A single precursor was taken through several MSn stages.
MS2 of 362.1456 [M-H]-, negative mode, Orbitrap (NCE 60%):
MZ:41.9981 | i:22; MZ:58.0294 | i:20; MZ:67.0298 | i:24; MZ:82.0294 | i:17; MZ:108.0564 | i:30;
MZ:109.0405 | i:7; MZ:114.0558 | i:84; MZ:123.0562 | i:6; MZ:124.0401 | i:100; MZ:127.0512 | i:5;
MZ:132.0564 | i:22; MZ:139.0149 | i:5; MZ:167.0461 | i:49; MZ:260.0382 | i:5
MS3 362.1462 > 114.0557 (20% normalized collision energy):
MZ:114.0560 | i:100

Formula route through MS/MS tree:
C16H20N5O5- -(C11H12N4O3)-> C5H8NO2-
{"formula": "C16H21N5O5", "name": "Pglu-his-pro", "smiles": "O=C1CCC(C(=O)NC(Cc2cnc[nH]2)C(=O)N2CCCC2C(=O)O)N1"}
